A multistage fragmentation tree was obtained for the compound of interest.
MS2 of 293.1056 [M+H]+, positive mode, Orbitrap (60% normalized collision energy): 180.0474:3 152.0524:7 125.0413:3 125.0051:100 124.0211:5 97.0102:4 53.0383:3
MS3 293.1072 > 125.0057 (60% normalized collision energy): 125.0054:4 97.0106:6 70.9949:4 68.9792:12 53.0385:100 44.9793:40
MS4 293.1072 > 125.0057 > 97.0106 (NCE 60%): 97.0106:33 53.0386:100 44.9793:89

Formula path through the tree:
C13H17N4O2S+ -(C7H12N4O)-> C6H5OS+ -(CO)-> C5H5S+
Give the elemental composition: C13H16N4O2S
Resolved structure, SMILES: n1cccn1CC(C)(NC(=O)c1cc(C)cs1)C(N)=O
